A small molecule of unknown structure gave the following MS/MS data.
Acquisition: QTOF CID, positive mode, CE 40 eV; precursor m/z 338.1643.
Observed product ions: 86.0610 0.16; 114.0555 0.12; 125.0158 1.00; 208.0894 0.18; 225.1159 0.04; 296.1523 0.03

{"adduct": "[M+H]+", "formula": "C17H24ClN3O2", "smiles": "CC(=O)N(C)CC(=O)NC1CCN(Cc2ccc(Cl)cc2)CC1"}
